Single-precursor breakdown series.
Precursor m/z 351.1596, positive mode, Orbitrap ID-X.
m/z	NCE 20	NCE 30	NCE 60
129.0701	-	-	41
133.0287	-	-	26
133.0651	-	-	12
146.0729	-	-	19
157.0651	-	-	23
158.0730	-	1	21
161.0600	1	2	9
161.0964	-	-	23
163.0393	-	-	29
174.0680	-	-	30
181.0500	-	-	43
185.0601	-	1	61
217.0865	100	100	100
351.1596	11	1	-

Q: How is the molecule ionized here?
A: [M+H]+
Q: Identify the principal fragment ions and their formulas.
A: 217.0865 C13H13O3+, 185.0601 C12H9O2+, 174.0680 C11H10O2+, 161.0964 C11H13O+, 158.0730 C11H10O+, 157.0651 C11H9O+, 146.0729 C10H10O+, 133.0651 C9H9O+
Q: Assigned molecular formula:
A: C22H22O4
Q: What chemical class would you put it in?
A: 1-benzopyrans
Q: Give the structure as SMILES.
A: COc1ccc(C=CC(=O)c2ccc(OC)c3c2OC(C)(C)C=C3)cc1
Q: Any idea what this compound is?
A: Millepachine
